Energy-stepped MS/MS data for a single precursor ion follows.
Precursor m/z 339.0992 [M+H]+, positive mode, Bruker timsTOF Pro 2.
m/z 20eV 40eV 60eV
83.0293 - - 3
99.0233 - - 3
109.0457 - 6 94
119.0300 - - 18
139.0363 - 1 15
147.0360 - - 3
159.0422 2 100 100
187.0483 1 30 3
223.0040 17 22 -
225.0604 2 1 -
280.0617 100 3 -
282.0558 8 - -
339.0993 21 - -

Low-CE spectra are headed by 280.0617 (C11H13F3NO2S+); high-CE spectra are headed by 159.0422 (C8H6F3+).
Question: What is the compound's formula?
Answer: C13H17F3N2O3S
Question: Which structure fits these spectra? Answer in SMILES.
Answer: CCN(CC(=O)NC)S(=O)(=O)c1ccc(C)c(C(F)(F)F)c1
